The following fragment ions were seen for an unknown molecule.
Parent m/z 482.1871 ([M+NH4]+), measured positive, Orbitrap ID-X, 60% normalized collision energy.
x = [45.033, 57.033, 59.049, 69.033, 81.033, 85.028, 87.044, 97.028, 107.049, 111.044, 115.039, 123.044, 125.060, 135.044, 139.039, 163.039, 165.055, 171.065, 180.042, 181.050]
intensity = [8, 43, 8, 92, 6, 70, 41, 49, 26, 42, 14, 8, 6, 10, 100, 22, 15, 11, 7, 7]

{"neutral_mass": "464.1530", "precursor_ion": "C19H32NO13+", "fragments": "139.039 C7H7O3+, 97.028 C5H5O2+, 85.028 C4H5O2+, 69.033 C4H5O+, 57.033 C3H5O+", "formula": "C19H28O13", "rdbe": "6", "class": "Organic oxygen compounds > Organooxygen compounds > Carbohydrates and carbohydrate conjugates", "groups": "phenol, alcohol, methoxy, glycoside, benzene ring", "smiles": "COc1cc(OC2OC(COC3OCC(O)(CO)C3O)C(O)C(O)C2O)cc(OC)c1O"}
